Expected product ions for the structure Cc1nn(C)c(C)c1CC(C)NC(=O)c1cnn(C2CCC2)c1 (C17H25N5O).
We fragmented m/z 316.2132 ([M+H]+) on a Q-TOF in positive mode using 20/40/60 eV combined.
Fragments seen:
316.214/736 <C17H26N5O+>; 151.123/1000 <C9H15N2+>
149.072/982 <C8H9N2O+>; 123.092/168 <C7H11N2+>
109.077/74 <C6H9N2+>; 95.073/35
95.025/466 <C4H3N2O+>; 94.066/48 <C6H8N+>
